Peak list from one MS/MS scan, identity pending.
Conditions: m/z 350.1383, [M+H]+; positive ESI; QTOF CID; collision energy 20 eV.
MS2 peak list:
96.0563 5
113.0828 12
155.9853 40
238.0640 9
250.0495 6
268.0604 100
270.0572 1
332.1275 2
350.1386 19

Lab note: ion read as [M+H]+, so M = 350.1383 - 1.0073 = 349.1310 Da.
69 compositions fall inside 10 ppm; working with C16H20ClN5O2 (+1.3 ppm; RDBE 9).
Fragment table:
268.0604 C10H11ClN5O2+, loss of C6H10
250.0495 C10H9ClN5O+, loss of C6H12O
238.0640 C12H13ClNO2+, loss of C4H8N4
155.9853 C6H3ClNO2+, loss of C10H18N4
113.0828 C4H9N4+, loss of C12H12ClNO2
The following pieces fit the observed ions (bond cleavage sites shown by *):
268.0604 *Oc1ncc(C(=O)NCc2ncn(C)n2)cc1Cl
250.0495 *c1ncc(C(=O)NCc2ncn(C)n2)cc1Cl
238.0640 *C(=O)c1cnc(OC2CCCCC2)c(Cl)c1
155.9853 *Oc1ncc(C(*)=O)cc1Cl
It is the C16H20ClN5O2 compound drawn as Cn1cnc(CNC(=O)c2cnc(OC3CCCCC3)c(Cl)c2)n1.
